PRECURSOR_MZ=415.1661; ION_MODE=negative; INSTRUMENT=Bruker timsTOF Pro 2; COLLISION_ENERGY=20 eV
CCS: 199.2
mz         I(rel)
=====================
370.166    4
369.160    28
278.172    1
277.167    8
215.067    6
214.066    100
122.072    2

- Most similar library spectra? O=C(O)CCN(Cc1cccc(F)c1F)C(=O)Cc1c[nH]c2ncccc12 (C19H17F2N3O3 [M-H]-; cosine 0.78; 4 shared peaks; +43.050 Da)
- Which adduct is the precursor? [M+HCOO]-
- MolecularFormula: C16H26N4O4S
- What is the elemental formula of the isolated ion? C17H27N4O6S-
- Annotate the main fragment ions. 369.160 C16H25N4O4S-; 277.167 C14H21N4O2-; 214.066 C8H12N3O2S-
- SMILES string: Cn1cc(C2CS(=O)(=O)CCN2C(=O)NCCOC2CCCC2)cn1
- Name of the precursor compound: N-[2-(cyclopentyloxy)ethyl]-3-(1-methyl-1H-pyrazol-4-yl)-1,1-dioxo-1lambda6-thiomorpholine-4-carboxamide
